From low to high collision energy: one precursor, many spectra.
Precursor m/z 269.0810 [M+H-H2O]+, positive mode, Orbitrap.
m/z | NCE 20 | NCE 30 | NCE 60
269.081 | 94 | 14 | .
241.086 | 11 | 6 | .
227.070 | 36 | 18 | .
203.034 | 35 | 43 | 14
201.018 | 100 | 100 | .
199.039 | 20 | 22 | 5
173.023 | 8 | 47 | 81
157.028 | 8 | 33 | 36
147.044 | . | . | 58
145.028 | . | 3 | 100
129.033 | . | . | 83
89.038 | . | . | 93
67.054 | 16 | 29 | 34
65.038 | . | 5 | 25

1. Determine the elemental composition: C16H14O5
2. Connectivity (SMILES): CC1(C)OC1COc1c2occc2cc2ccc(=O)oc12
3. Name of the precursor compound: Heraclenin
4. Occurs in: Prangos uloptera, Ammi majus and 16 more
